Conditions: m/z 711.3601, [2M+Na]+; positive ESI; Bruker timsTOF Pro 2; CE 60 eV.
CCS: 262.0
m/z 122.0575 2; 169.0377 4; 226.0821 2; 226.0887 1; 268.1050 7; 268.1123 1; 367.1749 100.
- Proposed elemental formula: C18H24N4O3
- Give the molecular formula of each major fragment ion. 367.1749 C18H24N4NaO3+; 268.1050 C13H15N3NaO2+
- Proposed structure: CC(=O)NC(C)(C)c1noc(C(NC(=O)c2ccccc2)C(C)C)n1
